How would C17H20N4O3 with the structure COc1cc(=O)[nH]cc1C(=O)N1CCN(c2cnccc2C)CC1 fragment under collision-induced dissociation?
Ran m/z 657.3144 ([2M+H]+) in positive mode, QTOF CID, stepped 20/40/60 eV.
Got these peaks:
- +++, > 30 %: 329.1603 [C17H21N4O3+]
- ++, 5–30 %: 179.1316 / 178.1351 [C10H16N3+] / 152.0362 [C7H6NO3+]
- +, ≤ 5 %: 98.0960
Ion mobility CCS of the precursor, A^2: 222.4
